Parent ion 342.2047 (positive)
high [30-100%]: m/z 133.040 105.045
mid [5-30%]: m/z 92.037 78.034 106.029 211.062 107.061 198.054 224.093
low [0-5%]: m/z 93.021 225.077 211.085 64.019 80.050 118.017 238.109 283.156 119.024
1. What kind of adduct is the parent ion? [M+H]+
2. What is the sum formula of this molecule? C17H23N7O
3. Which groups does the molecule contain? amide; pyridine; pyrazole
4. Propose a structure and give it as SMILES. CC(Cc1cc(NC(=O)c2cnc3c(c2)nnn3C)[nH]n1)C(C)(C)C
5. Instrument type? Bruker timsTOF Pro 2
6. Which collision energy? 60 eV
7. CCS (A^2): 197.5
